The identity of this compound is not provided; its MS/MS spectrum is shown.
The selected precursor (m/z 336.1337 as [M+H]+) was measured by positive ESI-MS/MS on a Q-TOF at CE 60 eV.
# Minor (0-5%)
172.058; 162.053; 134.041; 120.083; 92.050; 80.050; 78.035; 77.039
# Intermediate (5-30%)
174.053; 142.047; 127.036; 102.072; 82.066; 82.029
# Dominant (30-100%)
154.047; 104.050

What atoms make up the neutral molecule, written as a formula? C14H17F4N3O2
What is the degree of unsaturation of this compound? 6
Structural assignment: O=C(NCCc1cccc(C(F)(F)F)n1)N1CC(F)CC1CO
